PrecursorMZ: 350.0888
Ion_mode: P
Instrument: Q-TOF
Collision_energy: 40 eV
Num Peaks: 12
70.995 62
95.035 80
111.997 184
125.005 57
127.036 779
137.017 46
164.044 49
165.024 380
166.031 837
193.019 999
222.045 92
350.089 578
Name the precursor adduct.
[M+H]+
Determine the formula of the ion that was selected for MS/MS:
C15H14F2N5OS+
Which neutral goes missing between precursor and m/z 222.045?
C7H6F2
Give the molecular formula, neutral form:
C15H13F2N5OS
Which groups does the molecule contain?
amide, benzene ring, thiazole, aryl fluoride
Q: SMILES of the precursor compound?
Cc1nc(-c2nnc[nH]2)sc1C(=O)N(C)Cc1ccc(F)cc1F
